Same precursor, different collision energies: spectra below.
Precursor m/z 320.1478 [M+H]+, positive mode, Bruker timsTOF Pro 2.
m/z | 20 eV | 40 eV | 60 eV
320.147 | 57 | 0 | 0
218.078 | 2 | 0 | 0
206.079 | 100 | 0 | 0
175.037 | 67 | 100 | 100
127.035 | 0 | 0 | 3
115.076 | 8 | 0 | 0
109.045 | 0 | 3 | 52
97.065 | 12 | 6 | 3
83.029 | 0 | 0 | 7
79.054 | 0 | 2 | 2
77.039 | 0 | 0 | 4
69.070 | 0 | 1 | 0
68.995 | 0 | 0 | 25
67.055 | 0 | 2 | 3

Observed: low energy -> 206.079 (C9H11F3NO+) base peak; high energy -> 175.037 (C8H6F3O+) base peak.
Fragments	206.079 C9H11F3NO+, 175.037 C8H6F3O+, 97.065 C6H9O+, 68.995 CF3+
Formula	C15H20F3NO3
Smiles	CN(Cc1ccc(OC(F)(F)F)cc1)C1(CO)CCOCC1
Name	{4-[methyl({[4-(trifluoromethoxy)phenyl]methyl})amino]oxan-4-yl}methanol
